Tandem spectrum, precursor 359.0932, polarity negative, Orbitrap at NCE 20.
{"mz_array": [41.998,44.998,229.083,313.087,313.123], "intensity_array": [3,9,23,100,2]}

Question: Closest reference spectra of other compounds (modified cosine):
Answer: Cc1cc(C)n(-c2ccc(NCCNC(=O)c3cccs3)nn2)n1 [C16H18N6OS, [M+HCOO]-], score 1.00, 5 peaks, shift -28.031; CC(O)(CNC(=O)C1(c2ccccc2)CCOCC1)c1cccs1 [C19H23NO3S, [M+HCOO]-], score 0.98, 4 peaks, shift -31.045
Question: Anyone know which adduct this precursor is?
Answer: [M+HCOO]-
Question: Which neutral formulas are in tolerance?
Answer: C14H14N6OS (+0.1 ppm), C18H15FO4 (-1.4 ppm), C12H16FN4O3P (+1.9 ppm), C13H24ClFOS2 (+2.8 ppm), C11H12F2N6O3 (+3.5 ppm); 30 CHNOPSFCl formulas within 5 ppm
Question: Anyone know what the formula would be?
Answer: C14H14N6OS
Question: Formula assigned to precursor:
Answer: C15H15N6O3S-
Question: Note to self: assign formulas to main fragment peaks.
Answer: 313.087 C14H13N6OS-; 229.083 C10H9N6O-
Question: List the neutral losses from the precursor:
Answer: CH2O2 (formic acid from the adduct) to 313.087
Question: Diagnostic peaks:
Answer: 41.998 = cyanate
Question: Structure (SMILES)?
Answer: O=C(NCCNc1ccc(-n2cccn2)nn1)c1cccs1
